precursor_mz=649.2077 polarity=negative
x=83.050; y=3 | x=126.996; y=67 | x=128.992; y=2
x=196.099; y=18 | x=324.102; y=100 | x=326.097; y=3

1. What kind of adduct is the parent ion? [2M-H]-
2. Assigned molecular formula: C16H20ClNO4
3. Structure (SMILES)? O=C(O)CCCCC(=O)N1CCC(Oc2cccc(Cl)c2)C1
4. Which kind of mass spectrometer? Bruker timsTOF Pro 2
5. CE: stepped 20/40/60 eV
6. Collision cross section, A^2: 248.9
